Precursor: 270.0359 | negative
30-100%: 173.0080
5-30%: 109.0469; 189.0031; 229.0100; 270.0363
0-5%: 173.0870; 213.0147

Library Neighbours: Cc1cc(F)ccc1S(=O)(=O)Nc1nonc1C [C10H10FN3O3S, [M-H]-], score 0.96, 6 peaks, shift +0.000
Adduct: [M-H]-
Candidate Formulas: C10H10FN3O3S (+1.8 ppm), C8H12F3N3S2 (+2.6 ppm), C9H15ClFNO3S (-5.0 ppm); 35 CHNOPSFCl formulas within 10 ppm
Formula: C10H10FN3O3S
Name: 3-fluoro-2-methyl-N-(4-methyl-1,2,5-oxadiazol-3-yl)benzene-1-sulfonamide
Smiles: Cc1nonc1NS(=O)(=O)c1cccc(F)c1C
Instrument: Bruker timsTOF Pro 2
Collision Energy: 20 eV
Ccs: 151.9
